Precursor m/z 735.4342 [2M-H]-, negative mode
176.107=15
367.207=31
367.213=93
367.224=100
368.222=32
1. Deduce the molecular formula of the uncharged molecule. C21H28N4O2
2. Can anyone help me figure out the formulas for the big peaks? 367.213 C21H27N4O2-; 176.107 C11H14NO-
3. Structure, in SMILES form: [nH]1cc(NC(C)=O)c(C2CCCN(C(=O)c3ccc(C(C)(C)C)cc3)C2)n1
4. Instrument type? Bruker timsTOF Pro 2
5. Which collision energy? 60 eV
6. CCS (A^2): 273.5
